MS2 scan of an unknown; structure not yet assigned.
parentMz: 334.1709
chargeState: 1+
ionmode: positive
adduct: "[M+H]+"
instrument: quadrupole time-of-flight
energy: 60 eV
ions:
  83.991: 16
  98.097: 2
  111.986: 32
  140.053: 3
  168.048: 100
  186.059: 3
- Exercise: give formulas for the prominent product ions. 168.048 C8H10NOS+, 111.986 C4H2NOS+, 83.991 C3H2NS+
- Fragment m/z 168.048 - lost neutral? C8H14N4
- Which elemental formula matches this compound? C16H23N5OS
- Canonical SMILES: CC(C)(C)c1nc(C(=O)N2CCC(Cn3cncn3)CC2)cs1
- What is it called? 1-(2-tert-butyl-1,3-thiazole-4-carbonyl)-4-[(1H-1,2,4-triazol-1-yl)methyl]piperidine
